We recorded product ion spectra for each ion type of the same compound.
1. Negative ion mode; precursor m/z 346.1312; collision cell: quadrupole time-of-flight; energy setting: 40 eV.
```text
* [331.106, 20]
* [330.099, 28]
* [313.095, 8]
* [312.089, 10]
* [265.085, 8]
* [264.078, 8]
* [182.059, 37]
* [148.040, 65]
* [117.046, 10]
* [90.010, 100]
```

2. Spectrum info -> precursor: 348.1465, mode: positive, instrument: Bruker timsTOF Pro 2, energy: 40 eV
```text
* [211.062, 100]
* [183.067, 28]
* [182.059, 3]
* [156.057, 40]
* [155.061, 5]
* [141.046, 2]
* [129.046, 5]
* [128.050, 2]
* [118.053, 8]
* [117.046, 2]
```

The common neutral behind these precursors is 347.1385 from 346.1312 as [M-H]-, 347.1392 from 348.1465 as [M+H]+.
Formula	C19H17N5O2
Fragments	from the [M+H]+ precursor, 211.062 C11H7N4O+, 183.067 C10H7N4+, 156.057 C9H6N3+
Smiles	COc1ccc(C)cc1NC(=O)c1ccc(-n2ncc(C#N)c2N)cc1
Name	4-(5-amino-4-cyano-1H-pyrazol-1-yl)-N-(2-methoxy-5-methylphenyl)benzamide
